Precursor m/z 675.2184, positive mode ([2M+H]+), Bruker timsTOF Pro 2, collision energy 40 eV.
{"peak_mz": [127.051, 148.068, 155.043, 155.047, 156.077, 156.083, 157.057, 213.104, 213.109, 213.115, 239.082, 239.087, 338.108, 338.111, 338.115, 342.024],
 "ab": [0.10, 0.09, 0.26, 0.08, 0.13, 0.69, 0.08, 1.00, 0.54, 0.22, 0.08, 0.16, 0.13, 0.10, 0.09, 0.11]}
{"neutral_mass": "337.1050", "formula": "C13H15F4N3O3", "smiles": "O=C(CNC(=O)NCCOc1ccc(F)cc1)NCC(F)(F)F"}
